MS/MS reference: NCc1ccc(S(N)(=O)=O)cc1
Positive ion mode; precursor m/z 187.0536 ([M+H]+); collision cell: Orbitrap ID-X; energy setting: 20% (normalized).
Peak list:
187.0536 2
170.0269 100
107.0489 13
106.0648 98
79.0209 2
